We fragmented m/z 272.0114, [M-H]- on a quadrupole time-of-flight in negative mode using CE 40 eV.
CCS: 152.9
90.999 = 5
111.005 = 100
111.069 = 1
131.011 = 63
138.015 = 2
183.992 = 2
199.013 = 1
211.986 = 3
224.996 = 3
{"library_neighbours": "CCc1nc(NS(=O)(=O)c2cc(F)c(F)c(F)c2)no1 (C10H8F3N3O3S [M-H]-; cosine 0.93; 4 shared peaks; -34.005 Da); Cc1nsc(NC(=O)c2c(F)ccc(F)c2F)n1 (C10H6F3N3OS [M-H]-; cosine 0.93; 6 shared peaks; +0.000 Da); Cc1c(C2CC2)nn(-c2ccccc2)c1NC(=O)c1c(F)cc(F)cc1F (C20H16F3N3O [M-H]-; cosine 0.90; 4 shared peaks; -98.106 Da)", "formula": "C10H6F3N3OS", "fragments": "131.011 C6H2F3-; 111.005 C6HF2-; 90.999 C6F-", "name": "2,4,6-trifluoro-N-(3-methyl-1,2,4-thiadiazol-5-yl)benzamide", "smiles": "Cc1nsc(NC(=O)c2c(F)cc(F)cc2F)n1"}
